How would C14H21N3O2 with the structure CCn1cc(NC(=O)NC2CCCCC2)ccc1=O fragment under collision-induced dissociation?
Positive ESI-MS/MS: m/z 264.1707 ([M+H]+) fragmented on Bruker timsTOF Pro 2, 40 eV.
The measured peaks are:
91.0296:2[C5H3N2+] 93.0451:12[C5H5N2+] 111.0554:15[C5H7N2O+] 119.0244:32[C6H3N2O+] 137.0350:100[C6H5N2O2+] 139.0870:10[C7H11N2O+] 165.0664:71[C8H9N2O2+]
Collision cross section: 171.0
